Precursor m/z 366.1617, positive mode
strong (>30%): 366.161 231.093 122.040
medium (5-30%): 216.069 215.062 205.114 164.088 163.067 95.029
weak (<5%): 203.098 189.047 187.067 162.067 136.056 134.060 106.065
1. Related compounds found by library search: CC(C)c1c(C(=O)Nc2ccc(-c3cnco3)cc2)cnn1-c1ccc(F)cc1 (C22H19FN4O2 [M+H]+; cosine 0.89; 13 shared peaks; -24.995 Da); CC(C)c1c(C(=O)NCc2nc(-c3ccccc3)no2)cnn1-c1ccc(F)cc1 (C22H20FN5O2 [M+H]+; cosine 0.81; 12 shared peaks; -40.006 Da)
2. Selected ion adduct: [M+H]+
3. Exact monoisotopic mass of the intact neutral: 365.1540
4. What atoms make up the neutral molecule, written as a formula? C21H20FN3O2
5. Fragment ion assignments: 231.093 C13H12FN2O+; 215.062 C12H8FN2O+; 205.114 C12H14FN2+; 203.098 C12H12FN2+; 187.067 C11H8FN2+; 163.067 C9H8FN2+; 106.065 C7H8N+; 95.029 C6H4F+
6. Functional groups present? amide; benzene ring; pyrazole; aryl fluoride
7. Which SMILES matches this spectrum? Fc1ccc(-n2ncc(C(=O)Nc3ccc4c(c3)COC4)c2C(C)C)cc1
8. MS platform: Bruker timsTOF Pro 2
9. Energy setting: 20/40/60 eV combined
10. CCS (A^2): 194.5
